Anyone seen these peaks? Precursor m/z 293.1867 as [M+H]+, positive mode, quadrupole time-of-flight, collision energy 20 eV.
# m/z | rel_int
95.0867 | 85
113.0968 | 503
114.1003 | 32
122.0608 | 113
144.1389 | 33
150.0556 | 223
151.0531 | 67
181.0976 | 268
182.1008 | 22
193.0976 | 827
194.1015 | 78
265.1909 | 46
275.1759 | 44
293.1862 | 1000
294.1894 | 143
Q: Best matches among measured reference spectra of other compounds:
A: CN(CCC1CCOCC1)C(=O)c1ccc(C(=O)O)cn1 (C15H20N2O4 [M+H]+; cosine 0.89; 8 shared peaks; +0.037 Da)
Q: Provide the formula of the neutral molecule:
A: C16H24N2O3
Q: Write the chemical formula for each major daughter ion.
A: 193.0976 C10H13N2O2+; 181.0976 C9H13N2O2+; 150.0556 C8H8NO2+; 122.0608 C7H8NO+; 113.0968 C7H13O+
Q: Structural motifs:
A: amide
Q: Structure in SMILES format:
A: CN(CCC1CCOCC1)C(=O)c1onc2c1CCCC2
